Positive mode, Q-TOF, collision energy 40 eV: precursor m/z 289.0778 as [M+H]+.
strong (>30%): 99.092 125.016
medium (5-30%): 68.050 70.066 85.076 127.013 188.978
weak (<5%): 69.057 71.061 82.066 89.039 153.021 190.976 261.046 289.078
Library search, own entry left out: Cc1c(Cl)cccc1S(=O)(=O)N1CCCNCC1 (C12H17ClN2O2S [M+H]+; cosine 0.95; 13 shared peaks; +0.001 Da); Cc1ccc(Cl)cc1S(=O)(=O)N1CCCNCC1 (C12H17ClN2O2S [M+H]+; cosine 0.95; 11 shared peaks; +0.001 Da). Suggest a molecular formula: C12H17ClN2O2S. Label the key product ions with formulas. 188.978 C7H6ClO2S+, 125.016 C7H6Cl+, 99.092 C5H11N2+, 85.076 C4H9N2+, 70.066 C4H8N+, 69.057 C4H7N+, 68.050 C4H6N+. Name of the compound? 1-(4-chloro-2-methylbenzenesulfonyl)-1,4-diazepane. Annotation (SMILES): Cc1cc(Cl)ccc1S(=O)(=O)N1CCCNCC1.
